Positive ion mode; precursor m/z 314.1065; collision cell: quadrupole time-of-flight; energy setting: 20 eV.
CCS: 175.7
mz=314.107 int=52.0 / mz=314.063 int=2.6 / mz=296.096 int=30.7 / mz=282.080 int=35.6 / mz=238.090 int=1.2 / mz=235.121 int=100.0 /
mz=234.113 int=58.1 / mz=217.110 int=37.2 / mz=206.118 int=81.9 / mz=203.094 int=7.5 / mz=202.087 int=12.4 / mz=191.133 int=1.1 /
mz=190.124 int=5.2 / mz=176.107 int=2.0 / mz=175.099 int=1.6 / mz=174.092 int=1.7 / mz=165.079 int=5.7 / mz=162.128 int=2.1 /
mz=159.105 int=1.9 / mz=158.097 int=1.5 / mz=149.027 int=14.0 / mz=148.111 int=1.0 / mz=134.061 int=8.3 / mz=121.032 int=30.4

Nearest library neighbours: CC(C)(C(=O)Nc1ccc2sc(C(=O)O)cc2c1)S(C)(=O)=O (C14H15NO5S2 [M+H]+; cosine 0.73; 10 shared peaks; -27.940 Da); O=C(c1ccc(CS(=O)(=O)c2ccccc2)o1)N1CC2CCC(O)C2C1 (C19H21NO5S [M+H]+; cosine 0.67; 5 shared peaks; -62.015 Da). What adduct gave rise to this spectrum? [M+H]+. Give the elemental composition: C14H19NO5S. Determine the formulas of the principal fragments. 296.096 C14H18NO4S+, 282.080 C13H16NO4S+, 235.121 C13H17NO3+, 234.113 C13H16NO3+, 217.110 C13H15NO2+, 206.118 C12H16NO2+, 149.027 C5H9O3S+, 121.032 C4H9O2S+. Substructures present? ester; amide; sulfone; methoxy; benzene ring. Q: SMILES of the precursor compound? COC(=O)c1ccc(NC(=O)C(C)(C)S(C)(=O)=O)cc1C.
